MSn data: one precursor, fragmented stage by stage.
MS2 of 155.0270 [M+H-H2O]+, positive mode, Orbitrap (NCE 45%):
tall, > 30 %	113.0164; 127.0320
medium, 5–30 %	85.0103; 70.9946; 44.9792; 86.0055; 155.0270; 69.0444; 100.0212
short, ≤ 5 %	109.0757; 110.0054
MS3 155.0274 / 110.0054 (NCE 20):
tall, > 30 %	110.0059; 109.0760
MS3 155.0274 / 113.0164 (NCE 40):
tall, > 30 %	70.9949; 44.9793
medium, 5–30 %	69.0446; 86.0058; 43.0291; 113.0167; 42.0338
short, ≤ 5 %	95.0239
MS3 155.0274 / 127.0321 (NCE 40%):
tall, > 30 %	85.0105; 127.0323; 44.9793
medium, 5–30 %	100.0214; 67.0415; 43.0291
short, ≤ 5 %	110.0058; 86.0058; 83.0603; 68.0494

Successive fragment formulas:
C6H7N2OS+, minus CH3NO gives C5H4NS+
C6H7N2OS+, minus C2H2O gives C4H5N2S+
C6H7N2OS+, minus CO gives C5H7N2S+
FORMULA	C6H8N2O2S
SMILES	Nc1nc(CCC(=O)O)cs1
